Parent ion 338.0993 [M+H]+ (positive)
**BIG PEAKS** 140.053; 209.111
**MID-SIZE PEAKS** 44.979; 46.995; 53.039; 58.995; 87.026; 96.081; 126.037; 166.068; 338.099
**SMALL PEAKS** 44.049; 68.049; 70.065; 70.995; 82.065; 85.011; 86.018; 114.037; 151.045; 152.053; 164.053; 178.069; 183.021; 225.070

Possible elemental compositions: C15H19N3O2S2 (+0.5 ppm), C12H15ClF3N5O (+0.9 ppm), C10H22F2NO5PS (-1.2 ppm), C23H15NS (-1.5 ppm), C14H15N3O7 (+3.0 ppm); 43 CHNOPSFCl formulas within 5 ppm. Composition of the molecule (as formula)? C15H19N3O2S2. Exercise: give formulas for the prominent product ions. 209.111 C11H17N2S+, 140.053 C7H10NS+, 53.039 C4H5+. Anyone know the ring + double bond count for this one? 8. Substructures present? carboxylic acid; tertiary amine; piperidine; thiazole. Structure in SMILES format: C1CC(c2nc(C)c(C)s2)CN(Cc2nc(C(=O)O)cs2)C1. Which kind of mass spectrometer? Orbitrap ID-X, MSn scans merged into one pseudo-MS2. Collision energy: stepped or merged NCE 20/30/40/60.
